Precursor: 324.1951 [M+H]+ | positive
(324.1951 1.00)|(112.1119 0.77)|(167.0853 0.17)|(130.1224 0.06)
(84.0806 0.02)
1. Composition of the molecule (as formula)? C21H25NO2
2. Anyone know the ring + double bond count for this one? 10
3. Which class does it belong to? Benzenoids > Benzene and substituted derivatives > Diphenylmethanes
4. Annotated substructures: ester, tertiary amine, benzene ring, piperidine
5. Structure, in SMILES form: CCN1CCCC(OC(=O)C(c2ccccc2)c2ccccc2)C1
6. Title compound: piperidolate
7. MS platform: Orbitrap ID-X
8. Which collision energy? 20% (normalized)
